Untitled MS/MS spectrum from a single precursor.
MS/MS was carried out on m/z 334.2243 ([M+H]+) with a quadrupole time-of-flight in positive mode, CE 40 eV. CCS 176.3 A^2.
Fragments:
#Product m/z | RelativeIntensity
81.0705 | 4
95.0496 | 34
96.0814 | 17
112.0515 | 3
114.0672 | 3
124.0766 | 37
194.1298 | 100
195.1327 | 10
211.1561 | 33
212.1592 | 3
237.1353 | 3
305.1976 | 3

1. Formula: C17H27N5O2
2. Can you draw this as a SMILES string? Cn1c(CC2CCCCC2NC(=O)C=C2CCNCC2)n[nH]c1=O
